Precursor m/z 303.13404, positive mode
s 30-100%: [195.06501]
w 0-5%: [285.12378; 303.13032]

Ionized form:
[M+H]+
Formula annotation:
C16H18N2O4
Substructure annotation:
amide, methoxy, benzene ring, pyridine
Any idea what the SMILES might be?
COc1cc(C(=O)NCc2ccccn2)cc(OC)c1OC
Name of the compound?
3,4,5-trimethoxy-N-(pyridin-2-ylmethyl)benzamide
Instrument:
Orbitrap ID-X
Which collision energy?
30% (normalized)
